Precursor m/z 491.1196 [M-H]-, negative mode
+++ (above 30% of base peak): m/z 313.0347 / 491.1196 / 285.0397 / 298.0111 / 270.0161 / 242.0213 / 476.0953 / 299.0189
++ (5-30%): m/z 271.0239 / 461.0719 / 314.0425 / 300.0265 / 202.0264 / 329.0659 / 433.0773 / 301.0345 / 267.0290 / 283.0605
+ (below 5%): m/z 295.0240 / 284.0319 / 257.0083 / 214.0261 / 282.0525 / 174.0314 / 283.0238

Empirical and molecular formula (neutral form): C23H24O12. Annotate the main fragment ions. 476.0953 C22H20O12-, 313.0347 C16H9O7-, 285.0397 C15H9O6-. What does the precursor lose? CH3 (a methyl radical) to 476.0953. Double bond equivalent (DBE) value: 12. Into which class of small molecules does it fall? Benzenoids > Anthracenes. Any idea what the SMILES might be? COc1c(OC2OC(CO)C(O)C(O)C2O)cc2c(c1O)C(=O)c1c(cc(C)c(O)c1OC)C2=O. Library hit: 3-(beta-D-Glucopyranosyloxy)-1,7-dihydroxy-2,8-dimethoxy-6-methyl-9,10-anthracenedione. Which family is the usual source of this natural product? Fabaceae. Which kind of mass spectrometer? Orbitrap ID-X. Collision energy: NCE 20/45/60 merged.
